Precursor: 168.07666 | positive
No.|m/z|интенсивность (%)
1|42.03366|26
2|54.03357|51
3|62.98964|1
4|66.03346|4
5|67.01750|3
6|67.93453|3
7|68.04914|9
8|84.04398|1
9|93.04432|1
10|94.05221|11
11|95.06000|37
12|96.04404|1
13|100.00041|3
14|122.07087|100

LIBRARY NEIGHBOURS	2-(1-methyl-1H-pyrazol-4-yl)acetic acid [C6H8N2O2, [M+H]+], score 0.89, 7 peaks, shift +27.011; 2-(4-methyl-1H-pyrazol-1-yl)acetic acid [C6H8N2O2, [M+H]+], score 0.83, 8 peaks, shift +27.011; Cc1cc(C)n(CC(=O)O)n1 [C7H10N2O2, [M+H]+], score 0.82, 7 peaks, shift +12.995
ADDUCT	[M+H]+
FORMULA	C7H9N3O2
SMILES	Cc1cc(NCC(=O)O)ncn1
NAME	2-[(6-methylpyrimidin-4-yl)amino]acetic Acid
INSTRUMENT	Orbitrap ID-X
COLLISION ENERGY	NCE 60
